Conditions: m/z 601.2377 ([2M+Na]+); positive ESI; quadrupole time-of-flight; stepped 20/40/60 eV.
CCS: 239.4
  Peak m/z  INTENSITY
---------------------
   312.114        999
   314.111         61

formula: C15H19N3OS
precursor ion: C30H38N6NaO2S2+
fragments: 312.114 C15H19N3NaOS+
